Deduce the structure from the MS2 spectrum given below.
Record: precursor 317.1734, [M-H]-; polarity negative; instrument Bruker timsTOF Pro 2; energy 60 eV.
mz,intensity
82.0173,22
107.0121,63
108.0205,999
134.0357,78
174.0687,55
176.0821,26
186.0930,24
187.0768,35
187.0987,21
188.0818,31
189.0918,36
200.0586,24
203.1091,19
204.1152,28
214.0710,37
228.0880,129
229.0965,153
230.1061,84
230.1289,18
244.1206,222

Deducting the [M-H]- adduct from the precursor gives 317.1734 + 1.0073 = 318.1807 Da.
10 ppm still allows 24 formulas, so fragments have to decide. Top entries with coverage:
C15H22N6O2 +0.8 ppm, 100%
C10H25F3N6S -2.1 ppm, 86%
C10H23ClN10 +3.5 ppm, 88%
C13H27N4O3P -4.4 ppm, 77%
C13H21F3N6 +8.5 ppm, 94%
Preferred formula C15H22N6O2 -- +0.8 ppm, RDBE 8, strongest fragment support.
Interpreting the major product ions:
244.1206 C12H14N5O-, loss of C3H7NO
230.1061 C11H12N5O-, loss of C4H9NO
228.0880 C11H10N5O-, loss of C4H11NO
134.0357 C6H4N3O-, loss of C9H17N3O
108.0205 C4H2N3O-, loss of C11H19N3O
Fragments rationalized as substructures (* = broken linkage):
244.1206 *n1cc(NC(=O)c2cn(C)nc2C(C)(C)C)cn1
108.0205 *C(=O)Nc1cnn(*)c1
Structure: c1(C(=O)Nc2cnn(CC(=O)NC)c2)cn(C)nc1C(C)(C)C (C15H22N6O2).
